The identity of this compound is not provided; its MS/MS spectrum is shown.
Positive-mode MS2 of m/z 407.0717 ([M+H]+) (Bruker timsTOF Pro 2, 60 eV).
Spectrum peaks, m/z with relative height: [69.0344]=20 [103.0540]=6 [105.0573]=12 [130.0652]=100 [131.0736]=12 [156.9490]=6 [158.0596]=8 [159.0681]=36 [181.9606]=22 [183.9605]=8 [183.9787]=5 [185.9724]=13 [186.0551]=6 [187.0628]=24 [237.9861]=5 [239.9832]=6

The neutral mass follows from [M+H]+ as 407.0717 - 1.0073 = 406.0644 Da.
The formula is C17H19BrN4O3 (+0.9 ppm, RDBE 10).
With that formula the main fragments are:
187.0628 C9H7N4O+, loss of C8H13BrO2
181.9606 C7H5BrN+, loss of C10H15N3O3
159.0681 C8H7N4+, loss of C9H13BrO3
158.0596 C10H8NO+, loss of C7H12BrN3O2
131.0736 C9H9N+, loss of C8H11BrN3O3
130.0652 C9H8N+, loss of C8H12BrN3O3
105.0573 C7H7N+, loss of C10H13BrN3O3
103.0540 C8H7+, loss of C9H13BrN4O3
69.0344 C4H5O+, loss of C13H15BrN4O2
Suggested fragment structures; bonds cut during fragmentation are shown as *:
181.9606 *CN(*)c1ccccc1Br
158.0596 *c1ccccc1N1CCC(*)C1=O
This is N-(2-{5-[1-(2-bromophenyl)-2-oxopyrrolidin-3-yl]-1,2,4-oxadiazol-3-yl}propan-2-yl)acetamide (C17H19BrN4O3): CC(=O)NC(C)(C)c1noc(C2CCN(c3ccccc3Br)C2=O)n1
